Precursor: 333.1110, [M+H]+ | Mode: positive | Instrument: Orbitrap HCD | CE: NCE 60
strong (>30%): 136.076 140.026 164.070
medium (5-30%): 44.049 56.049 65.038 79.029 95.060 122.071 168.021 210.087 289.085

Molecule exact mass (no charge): 332.1040
Any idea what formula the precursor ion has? C16H18ClN4O2+
What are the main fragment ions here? 289.085 C14H14ClN4O+, 168.021 C8H7ClNO+, 140.026 C7H7ClN+, 136.076 C8H10NO+, 122.071 C6H8N3+, 79.029 C4H3N2+, 56.049 C3H6N+, 44.049 C2H6N+
Peak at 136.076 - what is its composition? C8H10NO+
Determine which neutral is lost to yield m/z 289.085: C2H4O
Anyone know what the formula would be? C16H17ClN4O2
DBE: 10
Substructure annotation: amide, benzene ring, morpholine, aryl chloride
Give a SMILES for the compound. Cc1ccc(NC(=O)c2ccc(N3CCOCC3)nn2)cc1Cl
